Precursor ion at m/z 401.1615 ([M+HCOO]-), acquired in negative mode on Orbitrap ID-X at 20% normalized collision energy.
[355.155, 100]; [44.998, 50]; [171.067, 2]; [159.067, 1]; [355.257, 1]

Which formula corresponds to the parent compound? C22H20N4O
Precursor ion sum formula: C23H21N4O3-
Major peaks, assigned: 355.155 C22H19N4O-
Classification: Diphenylethers
Structure, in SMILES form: c1(Oc2ccc(CCNc3ncnc4ccc(N)cc34)cc2)ccccc1
